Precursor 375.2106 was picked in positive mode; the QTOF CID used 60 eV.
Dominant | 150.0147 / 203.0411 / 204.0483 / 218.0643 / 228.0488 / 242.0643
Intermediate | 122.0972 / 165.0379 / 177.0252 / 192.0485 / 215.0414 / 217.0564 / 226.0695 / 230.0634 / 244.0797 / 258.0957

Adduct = [M+H]+
Candidate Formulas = C21H30N2O2S (+1.4 ppm), C26H27FO (-3.4 ppm), C14H27FN8OS (+5.5 ppm), C13H29ClF2N6O2 (+6.6 ppm), C14H30F3N4O2P (-6.7 ppm); 65 CHNOPSFCl formulas within 10 ppm
Formula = C21H30N2O2S
Fragments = 242.0643 C14H12NOS+, 228.0488 C13H10NOS+, 218.0643 C12H12NOS+, 204.0483 C11H10NOS+, 203.0411 C11H9NOS+
Groups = alcohol, methoxy, tertiary amine, benzene ring, piperidine, thiazole
Smiles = C1CC(c2nc(-c3ccccc3OC)cs2)CCN1CC(O)(CC)CC
